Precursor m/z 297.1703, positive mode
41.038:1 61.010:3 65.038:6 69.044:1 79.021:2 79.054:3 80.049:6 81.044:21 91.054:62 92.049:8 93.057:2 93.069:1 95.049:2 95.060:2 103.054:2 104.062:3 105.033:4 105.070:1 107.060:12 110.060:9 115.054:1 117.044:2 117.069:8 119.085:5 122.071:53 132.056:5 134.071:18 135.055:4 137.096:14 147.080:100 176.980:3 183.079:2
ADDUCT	[M+H]+
FORMULA	C17H20N4O
PRECURSOR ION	C17H21N4O+
FRAGMENTS	147.080 C10H11O+; 122.071 C6H8N3+; 91.054 C7H7+
GROUPS	amide; benzene ring; pyrimidine
SMILES	CC(C)c1ccc(C(=O)N2CCc3nc(N)ncc3C2)cc1
INSTRUMENT	Orbitrap ID-X
COLLISION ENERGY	NCE 60%
